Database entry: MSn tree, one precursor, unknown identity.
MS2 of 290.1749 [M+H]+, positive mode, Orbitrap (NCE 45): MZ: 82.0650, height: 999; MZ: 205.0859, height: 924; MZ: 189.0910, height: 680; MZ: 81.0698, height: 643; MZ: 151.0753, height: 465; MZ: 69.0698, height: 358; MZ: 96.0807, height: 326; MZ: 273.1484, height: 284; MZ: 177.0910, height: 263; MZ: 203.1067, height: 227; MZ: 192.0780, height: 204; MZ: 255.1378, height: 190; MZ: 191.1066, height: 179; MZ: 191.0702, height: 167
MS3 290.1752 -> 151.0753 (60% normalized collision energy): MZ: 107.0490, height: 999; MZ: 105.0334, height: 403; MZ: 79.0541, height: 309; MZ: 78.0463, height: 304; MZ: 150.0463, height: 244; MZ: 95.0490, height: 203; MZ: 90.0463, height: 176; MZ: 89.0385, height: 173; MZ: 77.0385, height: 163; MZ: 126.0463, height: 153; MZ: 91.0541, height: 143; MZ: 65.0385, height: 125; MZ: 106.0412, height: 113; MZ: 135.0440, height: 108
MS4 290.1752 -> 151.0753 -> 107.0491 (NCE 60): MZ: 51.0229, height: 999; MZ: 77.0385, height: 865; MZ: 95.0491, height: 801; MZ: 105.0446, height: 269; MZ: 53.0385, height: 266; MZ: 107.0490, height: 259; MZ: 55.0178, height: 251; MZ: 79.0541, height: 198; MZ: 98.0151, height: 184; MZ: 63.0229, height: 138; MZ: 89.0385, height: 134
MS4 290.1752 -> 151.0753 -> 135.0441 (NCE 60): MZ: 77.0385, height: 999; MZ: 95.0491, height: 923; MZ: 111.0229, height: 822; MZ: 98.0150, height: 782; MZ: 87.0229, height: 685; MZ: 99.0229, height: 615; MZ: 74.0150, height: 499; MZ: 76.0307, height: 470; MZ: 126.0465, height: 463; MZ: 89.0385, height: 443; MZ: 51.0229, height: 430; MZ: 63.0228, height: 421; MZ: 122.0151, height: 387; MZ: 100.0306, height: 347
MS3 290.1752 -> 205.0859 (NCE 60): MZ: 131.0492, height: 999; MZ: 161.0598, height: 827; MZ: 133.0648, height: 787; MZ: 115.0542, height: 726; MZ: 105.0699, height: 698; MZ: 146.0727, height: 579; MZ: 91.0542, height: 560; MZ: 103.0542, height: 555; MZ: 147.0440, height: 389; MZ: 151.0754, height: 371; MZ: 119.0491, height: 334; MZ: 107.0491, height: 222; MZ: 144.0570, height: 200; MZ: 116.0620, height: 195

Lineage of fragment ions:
C17H24NO3+ -(C8H13NO)-> C9H11O2+ -(C2H4O)-> C7H7O+
C17H24NO3+ -(C8H13NO)-> C9H11O2+ -(CH4)-> C8H7O2+
C17H24NO3+ -(C5H11N)-> C12H13O3+
Q: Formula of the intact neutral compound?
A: C17H23NO3
Q: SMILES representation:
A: COc1cc2c(cc1OC)C(=O)C(CC1CCNCC1)C2
